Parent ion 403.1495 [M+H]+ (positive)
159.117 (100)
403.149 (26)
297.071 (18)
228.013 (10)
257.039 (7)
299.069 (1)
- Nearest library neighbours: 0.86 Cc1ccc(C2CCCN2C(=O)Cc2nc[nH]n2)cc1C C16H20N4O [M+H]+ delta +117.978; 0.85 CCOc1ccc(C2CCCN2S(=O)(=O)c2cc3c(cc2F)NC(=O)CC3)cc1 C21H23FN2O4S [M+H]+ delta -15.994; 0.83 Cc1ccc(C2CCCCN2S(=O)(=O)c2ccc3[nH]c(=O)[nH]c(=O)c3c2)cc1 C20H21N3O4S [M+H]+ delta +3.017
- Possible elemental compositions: C20H22N2O7 (-1.2 ppm), C21H23FN2O3S (+2.2 ppm), C14H31N2O5PS2 (+2.5 ppm); 157 CHNOPSFCl formulas within 10 ppm
- Molecular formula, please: C21H23FN2O3S
- Assign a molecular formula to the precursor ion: C21H24FN2O3S+
- Which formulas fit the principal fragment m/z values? 228.013 C9H7FNO3S+; 159.117 C12H15+
- Neutral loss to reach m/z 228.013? C12H17N
- Best-matching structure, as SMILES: Cc1cccc(C2CCCN2S(=O)(=O)c2cc3c(cc2F)NC(=O)CC3)c1C
- Instrument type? Bruker timsTOF Pro 2
- Energy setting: 20 eV
- Collision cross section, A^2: 184.5
